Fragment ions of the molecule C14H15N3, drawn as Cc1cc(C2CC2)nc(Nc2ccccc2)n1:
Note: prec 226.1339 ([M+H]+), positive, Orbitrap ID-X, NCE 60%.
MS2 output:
m/z 93.0570;100 = C6H7N+, 108.0805;46, 91.0540;41, 226.1343;39 = C14H16N3+, 106.0649;32, 119.0602;27 = C7H7N2+, 118.0524;27 = C7H6N2+, 79.0539;24 = C6H7+, 92.0492;23 = C6H6N+, 65.0383;20, 95.0489;20, 133.0758;19 = C8H9N2+, 42.0337;17, 132.0680;15 = C8H8N2+, 210.1030;14 = C13H12N3+, 81.0696;13
